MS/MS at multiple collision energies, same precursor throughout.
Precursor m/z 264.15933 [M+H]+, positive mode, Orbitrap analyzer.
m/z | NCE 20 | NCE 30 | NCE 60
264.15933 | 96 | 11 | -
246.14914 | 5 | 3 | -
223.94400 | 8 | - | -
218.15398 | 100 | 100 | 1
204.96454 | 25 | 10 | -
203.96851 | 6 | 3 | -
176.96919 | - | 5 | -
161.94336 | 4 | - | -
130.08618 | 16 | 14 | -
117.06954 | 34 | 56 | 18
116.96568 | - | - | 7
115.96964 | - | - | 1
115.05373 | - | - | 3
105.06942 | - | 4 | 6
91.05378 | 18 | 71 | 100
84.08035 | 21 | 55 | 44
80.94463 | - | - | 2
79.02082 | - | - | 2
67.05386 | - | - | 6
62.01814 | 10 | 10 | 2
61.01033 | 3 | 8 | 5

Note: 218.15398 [C14H20NO+] is the top peak at low CE, replaced by 91.05378 [C7H7+] once the energy is high.
- Fragmentation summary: 218.15398 C14H20NO+, 130.08618 C6H12NO2+, 117.06954 C9H9+, 91.05378 C7H7+, 84.08035 C5H10N+
- Which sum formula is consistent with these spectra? C15H21NO3
- Can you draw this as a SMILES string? O=C(O)C1(NC(CO)Cc2ccccc2)CCCC1
